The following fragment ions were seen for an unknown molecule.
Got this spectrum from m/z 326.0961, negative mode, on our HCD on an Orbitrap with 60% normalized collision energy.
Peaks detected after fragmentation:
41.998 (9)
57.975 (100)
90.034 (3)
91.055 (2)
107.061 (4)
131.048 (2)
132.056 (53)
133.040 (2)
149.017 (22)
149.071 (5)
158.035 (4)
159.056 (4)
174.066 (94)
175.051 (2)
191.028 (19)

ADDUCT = [M-H]-
FORMULA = C17H17N3O2S
SMILES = CC(=O)Nc1cccc(NC(=S)NC(=O)Cc2ccccc2)c1
